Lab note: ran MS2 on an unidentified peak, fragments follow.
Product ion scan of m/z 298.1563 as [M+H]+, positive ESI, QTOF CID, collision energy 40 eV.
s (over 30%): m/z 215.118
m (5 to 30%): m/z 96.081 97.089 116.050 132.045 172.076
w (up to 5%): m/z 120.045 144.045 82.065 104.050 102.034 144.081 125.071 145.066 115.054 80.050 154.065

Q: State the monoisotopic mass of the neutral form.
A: 297.1477
Q: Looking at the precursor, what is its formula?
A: C17H20N3O2+
Q: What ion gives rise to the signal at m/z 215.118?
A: C13H15N2O+
Q: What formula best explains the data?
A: C17H19N3O2
Q: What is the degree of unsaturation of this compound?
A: 10
Q: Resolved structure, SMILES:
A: Cc1cc(CN2CCC(Oc3ccc(C#N)cc3)CC2)no1
